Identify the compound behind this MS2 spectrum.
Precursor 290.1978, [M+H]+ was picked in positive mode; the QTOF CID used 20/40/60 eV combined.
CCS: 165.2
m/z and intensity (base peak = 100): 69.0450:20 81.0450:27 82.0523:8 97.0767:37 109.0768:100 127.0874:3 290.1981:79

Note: [M+H]+ assumed; M = 290.1978 - 1.0073 = 289.1905 Da.
Formula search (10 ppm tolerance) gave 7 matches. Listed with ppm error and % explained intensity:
C15H23N5O +0.9 ppm, 100%
C12H24FN5O2 -3.0 ppm, 100%
C13H28N3O2P -4.8 ppm, 100%
C14H28ClN3O -5.4 ppm, 35%
Parsimony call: C15H23N5O (+0.9 ppm, RDBE 7) beats C12H24FN5O2, which covers the fragments equally but needs more heteroatom kinds.
Given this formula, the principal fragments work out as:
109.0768 C6H9N2+, loss of C9H15N3O
97.0767 C5H9N2+, loss of C10H15N3O
82.0523 C4H6N2+, loss of C11H18N3O
81.0450 C4H5N2+, loss of C11H19N3O
69.0450 C3H5N2+, loss of C12H19N3O
Fragment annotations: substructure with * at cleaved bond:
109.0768 *Cc1cncn1CC
We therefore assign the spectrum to CCn1cncc1CNC1CCOC1c1ccnn1CC, a compound of formula C15H23N5O.
